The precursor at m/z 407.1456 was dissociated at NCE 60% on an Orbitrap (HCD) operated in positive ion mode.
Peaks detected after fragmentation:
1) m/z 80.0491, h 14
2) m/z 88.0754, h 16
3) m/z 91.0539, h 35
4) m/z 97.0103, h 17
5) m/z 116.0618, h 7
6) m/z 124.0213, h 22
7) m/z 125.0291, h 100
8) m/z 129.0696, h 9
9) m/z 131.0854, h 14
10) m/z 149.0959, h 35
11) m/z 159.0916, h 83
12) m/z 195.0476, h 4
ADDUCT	[M+H]+
FORMULA	C20H26N2O3S2
SMILES	O=S(=O)(NCC(c1cccs1)N1CCOCC1)c1ccc2c(c1)CCCC2
